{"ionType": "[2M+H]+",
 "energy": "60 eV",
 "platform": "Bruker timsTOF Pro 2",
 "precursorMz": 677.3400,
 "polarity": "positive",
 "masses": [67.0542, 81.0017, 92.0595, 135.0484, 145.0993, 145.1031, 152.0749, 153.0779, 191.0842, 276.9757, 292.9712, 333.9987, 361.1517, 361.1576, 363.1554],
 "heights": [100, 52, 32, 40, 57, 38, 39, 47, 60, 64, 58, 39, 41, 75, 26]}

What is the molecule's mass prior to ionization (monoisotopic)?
338.1664
What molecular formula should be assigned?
C17H26N2O3S
Calculated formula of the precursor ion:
C34H53N4O6S2+
Connectivity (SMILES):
CC(CCS(C)(=O)=O)NC(=O)NC(c1ccccc1)C1CCC1
What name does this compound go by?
1-[cyclobutyl(phenyl)methyl]-3-(4-methanesulfonylbutan-2-yl)urea
